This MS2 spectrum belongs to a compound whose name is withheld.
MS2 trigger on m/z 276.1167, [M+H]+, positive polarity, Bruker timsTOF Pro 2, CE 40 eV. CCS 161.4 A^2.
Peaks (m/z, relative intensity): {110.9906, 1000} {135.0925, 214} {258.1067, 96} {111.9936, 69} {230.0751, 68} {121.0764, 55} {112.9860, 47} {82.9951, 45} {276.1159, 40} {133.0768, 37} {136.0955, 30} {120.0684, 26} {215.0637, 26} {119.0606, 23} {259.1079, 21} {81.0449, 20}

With [M+H]+ as the ion type, we get M = 276.1167 - 1.0073 = 275.1094.
Within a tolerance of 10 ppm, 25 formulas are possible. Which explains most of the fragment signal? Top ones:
C6H19ClFN7S -0.4 ppm, 62%
C14H17N3OS +0.7 ppm, 91%
C11H18FN3O2S -3.5 ppm, 88%
Formula C14H17N3OS matches the most product ion signal (+0.7 ppm, 8 rings plus double bonds).
Main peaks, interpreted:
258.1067 C14H16N3S+, loss of water (H2O)
230.0751 C12H12N3S+, loss of C2H6O
135.0925 C8H11N2+, loss of C6H7NOS
121.0764 C7H9N2+, loss of C7H9NOS
110.9906 C5H3OS+, loss of C9H15N3
Bond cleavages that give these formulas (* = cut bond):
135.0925 *CC1CCn2ccnc2C1
121.0764 *C1CCn2ccnc2C1
110.9906 *C(=O)c1ccsc1
Answer: C14H17N3OS, CN(CC1CCn2ccnc2C1)C(=O)c1ccsc1
